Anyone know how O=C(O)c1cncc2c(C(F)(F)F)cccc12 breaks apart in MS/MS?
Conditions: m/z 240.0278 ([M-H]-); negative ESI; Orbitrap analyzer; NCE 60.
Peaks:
HIGH, over 30%: 169.0267
MID, 5 to 30%: 149.0204; 196.0378
LOW, up to 5%: 129.0144
